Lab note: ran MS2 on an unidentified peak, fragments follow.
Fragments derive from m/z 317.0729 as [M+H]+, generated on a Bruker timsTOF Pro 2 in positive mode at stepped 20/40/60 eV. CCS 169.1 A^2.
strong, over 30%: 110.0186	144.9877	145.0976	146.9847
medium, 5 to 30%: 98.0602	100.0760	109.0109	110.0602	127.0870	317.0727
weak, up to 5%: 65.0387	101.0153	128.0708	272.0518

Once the [M+H]+ adduct is accounted for, M = 317.0729 - 1.0073 = 316.0656 Da.
77 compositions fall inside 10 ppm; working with C13H17ClN2O3S (+2.5 ppm; RDBE 6).
Assign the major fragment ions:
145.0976 C6H13N2O2+, loss of C7H5ClOS
144.9877 C6H6ClS+, loss of C7H12N2O3
110.0186 C6H6S+, loss of C7H12ClN2O3
109.0109 C6H5S+, loss of C7H13ClN2O3
100.0760 C5H10NO+, loss of C8H8ClNO2S
Substructures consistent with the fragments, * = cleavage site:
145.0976 *N1CCC(O)(C(N)=O)CC1
144.9877 *C(C)c1ccc(Cl)s1
110.0186 *c1ccc(C(*)C)s1
109.0109 *c1ccc(C(*)C)s1
Conclusion: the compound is CC(C(=O)N1CCC(O)(C(N)=O)CC1)c1ccc(Cl)s1, formula C13H17ClN2O3S.
